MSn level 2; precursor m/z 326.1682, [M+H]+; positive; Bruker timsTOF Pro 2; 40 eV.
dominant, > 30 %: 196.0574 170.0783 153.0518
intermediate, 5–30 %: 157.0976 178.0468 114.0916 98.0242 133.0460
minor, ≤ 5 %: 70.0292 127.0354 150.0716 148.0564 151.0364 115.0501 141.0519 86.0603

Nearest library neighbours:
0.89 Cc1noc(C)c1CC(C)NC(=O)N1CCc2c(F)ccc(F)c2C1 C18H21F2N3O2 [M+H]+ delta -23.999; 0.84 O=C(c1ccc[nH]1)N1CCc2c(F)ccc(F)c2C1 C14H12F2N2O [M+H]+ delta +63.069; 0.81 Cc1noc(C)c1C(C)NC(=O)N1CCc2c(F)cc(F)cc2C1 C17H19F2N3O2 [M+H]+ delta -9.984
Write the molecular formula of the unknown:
C16H21F2N3O2
Main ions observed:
196.0574 C10H8F2NO+; 178.0468 C10H6F2N+; 170.0783 C9H10F2N+; 157.0976 C7H13N2O2+; 153.0518 C9H7F2+; 114.0916 C6H12NO+; 98.0242 C4H4NO2+; 70.0292 C3H4NO+
How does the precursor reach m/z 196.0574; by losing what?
C6H14N2O
Ring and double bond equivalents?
7
Structural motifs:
amide, urea, benzene ring, aryl fluoride
Please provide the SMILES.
CCCNC(=O)CCNC(=O)N1CCc2c(F)ccc(F)c2C1
